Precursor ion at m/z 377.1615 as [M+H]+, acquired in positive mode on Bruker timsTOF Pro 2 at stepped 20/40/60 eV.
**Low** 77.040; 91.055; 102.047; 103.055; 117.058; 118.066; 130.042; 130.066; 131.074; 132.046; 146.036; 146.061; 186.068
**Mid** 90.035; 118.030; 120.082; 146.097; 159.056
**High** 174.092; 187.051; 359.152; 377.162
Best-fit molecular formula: C21H20N4O3. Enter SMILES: Cc1ccc(N2CCC(NC(=O)c3cccc(-c4nnc(C)o4)c3)C2=O)cc1.
